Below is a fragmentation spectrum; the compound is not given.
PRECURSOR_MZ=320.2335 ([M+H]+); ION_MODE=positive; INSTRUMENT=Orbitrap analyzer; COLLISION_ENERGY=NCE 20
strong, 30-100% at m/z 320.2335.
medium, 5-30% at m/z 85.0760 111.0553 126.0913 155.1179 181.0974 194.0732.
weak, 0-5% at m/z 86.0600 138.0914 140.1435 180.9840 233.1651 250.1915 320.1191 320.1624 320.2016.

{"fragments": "250.1915 C14H24N3O+, 181.0974 C9H13N2O2+, 155.1179 C8H15N2O+, 138.0914 C8H12NO+, 126.0913 C7H12NO+, 111.0553 C5H7N2O+, 86.0600 C4H8NO+, 85.0760 C4H9N2+", "formula": "C18H29N3O2", "smiles": "CCCc1nc(C)c(CNC(=O)NC2CC2C2CCCCC2)o1"}
